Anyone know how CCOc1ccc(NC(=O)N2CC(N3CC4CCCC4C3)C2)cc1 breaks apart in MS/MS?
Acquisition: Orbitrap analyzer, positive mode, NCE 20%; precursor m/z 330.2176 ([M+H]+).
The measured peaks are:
mz,intensity,formula
112.1119,40,C7H14N+
124.1119,84,C8H14N+
138.1275,25,C9H16N+
150.1276,623,C10H16N+
167.1541,100,C10H19N2+
193.1334,572,C11H17N2O+
219.1128,41,C12H15N2O2+
330.2174,999,C19H28N3O2+
